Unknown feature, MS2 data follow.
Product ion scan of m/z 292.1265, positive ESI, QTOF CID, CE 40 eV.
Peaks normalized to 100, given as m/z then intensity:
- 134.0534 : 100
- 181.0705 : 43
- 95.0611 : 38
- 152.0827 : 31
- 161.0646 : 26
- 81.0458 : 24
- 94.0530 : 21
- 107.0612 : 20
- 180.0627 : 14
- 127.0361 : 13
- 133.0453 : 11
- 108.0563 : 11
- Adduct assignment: [M+H]+
- Write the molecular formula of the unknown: C15H15F2N3O
- Report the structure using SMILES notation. n1cccnc1CN1CC(O)CC1c1cc(F)ccc1F
